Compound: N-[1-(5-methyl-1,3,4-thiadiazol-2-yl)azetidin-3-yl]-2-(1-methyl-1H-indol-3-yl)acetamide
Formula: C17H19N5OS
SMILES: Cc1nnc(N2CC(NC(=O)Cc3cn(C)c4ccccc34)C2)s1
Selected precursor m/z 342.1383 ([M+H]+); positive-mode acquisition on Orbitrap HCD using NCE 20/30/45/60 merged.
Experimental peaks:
(54.0337, 3); (69.0445, 3); (71.9900, 2); (86.0057, 5); (95.0602, 3);
(99.0010, 3); (113.0166, 4); (116.0275, 2); (128.0275, 5); (144.0806, 88);
(154.0431, 19); (171.0698, 16); (197.0490, 24); (342.1377, 100)
